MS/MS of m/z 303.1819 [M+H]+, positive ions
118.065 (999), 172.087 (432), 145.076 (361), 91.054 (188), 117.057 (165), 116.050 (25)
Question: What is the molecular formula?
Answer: C16H22N4O2
Question: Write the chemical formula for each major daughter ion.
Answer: 172.087 C10H10N3+; 118.065 C8H8N+; 117.057 C8H7N+; 91.054 C7H7+
Question: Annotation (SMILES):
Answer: CCOC1COCC1NCc1ccc(-n2cncn2)c(C)c1
Question: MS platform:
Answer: Bruker timsTOF Pro 2
Question: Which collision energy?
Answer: 40 eV
Question: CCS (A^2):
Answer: 182.5
